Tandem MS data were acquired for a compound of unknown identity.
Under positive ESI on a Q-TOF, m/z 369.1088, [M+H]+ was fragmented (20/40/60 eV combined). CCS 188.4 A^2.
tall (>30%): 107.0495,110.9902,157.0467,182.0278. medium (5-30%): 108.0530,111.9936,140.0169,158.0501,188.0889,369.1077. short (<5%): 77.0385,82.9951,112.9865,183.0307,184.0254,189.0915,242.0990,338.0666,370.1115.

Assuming [M+H]+, what neutral mass results? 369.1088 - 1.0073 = 368.1015 Da.
Of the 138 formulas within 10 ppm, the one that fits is C17H18F2N2O3S (+2.5 ppm, RDBE 9).
Taking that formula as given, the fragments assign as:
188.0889 C9H12F2NO+, loss of C8H7NO2S
157.0467 C8H7F2O+, loss of C9H12N2O2S
140.0169 C6H6NOS+, loss of C11H13F2NO2
110.9902 C5H3OS+, loss of C12H16F2N2O2
107.0495 C7H7O+, loss of C10H12F2N2O2S; hydroxybenzyl
Fragments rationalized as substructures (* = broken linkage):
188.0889 *N(C)Cc1ccc(OC(F)F)cc1
157.0467 *Cc1ccc(OC(F)F)cc1
140.0169 *CNC(=O)c1ccsc1
110.9902 *C(=O)c1ccsc1
So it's CN(Cc1ccc(OC(F)F)cc1)C(=O)CCNC(=O)c1ccsc1, which fits C17H18F2N2O3S.
